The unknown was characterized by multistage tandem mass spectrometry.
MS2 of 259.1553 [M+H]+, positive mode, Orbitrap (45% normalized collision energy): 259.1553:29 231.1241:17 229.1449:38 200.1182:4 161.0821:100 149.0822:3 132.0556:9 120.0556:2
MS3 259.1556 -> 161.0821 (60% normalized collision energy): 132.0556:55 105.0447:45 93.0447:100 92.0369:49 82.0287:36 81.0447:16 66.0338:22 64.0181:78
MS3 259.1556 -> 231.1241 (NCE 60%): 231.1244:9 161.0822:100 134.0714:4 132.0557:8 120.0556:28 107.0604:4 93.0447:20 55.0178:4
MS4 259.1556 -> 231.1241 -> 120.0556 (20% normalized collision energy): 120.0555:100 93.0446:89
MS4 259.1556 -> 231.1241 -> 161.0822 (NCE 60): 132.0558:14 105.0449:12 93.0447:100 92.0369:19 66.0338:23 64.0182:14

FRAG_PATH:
C14H19N4O+ -(C6H10O)-> C8H9N4+
C14H19N4O+ -(C2H4)-> C12H15N4O+ -(C6H9NO)-> C6H6N3+
C14H19N4O+ -(C2H4)-> C12H15N4O+ -(C4H6O)-> C8H9N4+
1. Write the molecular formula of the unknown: C14H18N4O
2. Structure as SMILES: Cc1nc(N2CCC3(CCO3)CC2)c2cc[nH]c2n1
3. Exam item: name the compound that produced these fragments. 7-{2-methyl-7H-pyrrolo[2,3-d]pyrimidin-4-yl}-1-oxa-7-azaspiro[3.5]nonane
